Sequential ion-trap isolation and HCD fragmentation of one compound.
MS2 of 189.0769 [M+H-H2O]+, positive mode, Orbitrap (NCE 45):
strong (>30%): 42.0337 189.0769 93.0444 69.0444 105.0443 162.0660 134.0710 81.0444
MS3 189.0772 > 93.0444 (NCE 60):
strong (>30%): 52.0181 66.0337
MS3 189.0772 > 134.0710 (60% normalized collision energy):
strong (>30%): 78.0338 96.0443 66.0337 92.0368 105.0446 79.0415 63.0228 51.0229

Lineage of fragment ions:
C9H9N4O+ -(C4H4N2O)-> C5H5N2+
C9H9N4O+ -(C2HNO)-> C7H8N3+
1. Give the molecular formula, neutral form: C9H10N4O2
2. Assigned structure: Cc1nn(C)c(-n2cccn2)c1C(=O)O
